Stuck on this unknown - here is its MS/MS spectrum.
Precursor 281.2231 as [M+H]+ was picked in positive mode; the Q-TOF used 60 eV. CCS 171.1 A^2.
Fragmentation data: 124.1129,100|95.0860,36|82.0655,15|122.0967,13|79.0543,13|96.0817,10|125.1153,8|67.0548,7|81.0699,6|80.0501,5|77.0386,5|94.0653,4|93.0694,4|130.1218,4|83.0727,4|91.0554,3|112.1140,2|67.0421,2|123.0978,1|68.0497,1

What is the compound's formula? C16H28N2O2
What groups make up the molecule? amide; alcohol; secondary amine; piperidine; pyrrolidine
Proposed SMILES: O=C(N1CCC(CCO)CC1)C12CCCCC1NCC2
